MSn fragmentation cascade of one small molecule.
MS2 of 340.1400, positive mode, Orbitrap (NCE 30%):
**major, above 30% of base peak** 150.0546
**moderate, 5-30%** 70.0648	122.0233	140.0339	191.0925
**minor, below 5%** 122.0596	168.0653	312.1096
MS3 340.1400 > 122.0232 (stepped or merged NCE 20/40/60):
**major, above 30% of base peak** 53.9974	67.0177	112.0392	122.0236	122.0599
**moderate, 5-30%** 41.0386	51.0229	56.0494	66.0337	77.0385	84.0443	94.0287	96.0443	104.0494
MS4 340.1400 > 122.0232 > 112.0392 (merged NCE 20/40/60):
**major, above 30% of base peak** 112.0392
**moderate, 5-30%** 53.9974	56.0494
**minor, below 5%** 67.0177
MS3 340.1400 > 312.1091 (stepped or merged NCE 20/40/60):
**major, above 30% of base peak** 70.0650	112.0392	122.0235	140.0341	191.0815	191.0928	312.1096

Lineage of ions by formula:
C17H18N5O3+ -(C11H14N4O)-> C6H4NO2+
C17H18N5O3+ -(C2H4)-> C15H14N5O3+
{"adduct": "[M+H]+", "formula": "C17H17N5O3", "smiles": "O(CC)c1ncccc1C(=O)N1CCC(Oc2nccnc2C#N)C1"}
